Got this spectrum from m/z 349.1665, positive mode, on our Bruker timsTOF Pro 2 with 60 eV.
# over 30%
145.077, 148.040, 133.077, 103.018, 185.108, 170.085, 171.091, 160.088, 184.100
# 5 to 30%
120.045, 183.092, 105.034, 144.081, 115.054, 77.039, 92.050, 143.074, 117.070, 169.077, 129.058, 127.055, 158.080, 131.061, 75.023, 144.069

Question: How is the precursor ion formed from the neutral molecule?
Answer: [M+H]+
Question: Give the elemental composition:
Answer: C20H20N4O2
Question: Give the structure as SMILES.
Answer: Cc1nc2cc(CNC(=O)c3ccc(C(N)=O)cc3)ccc2n1C1CC1
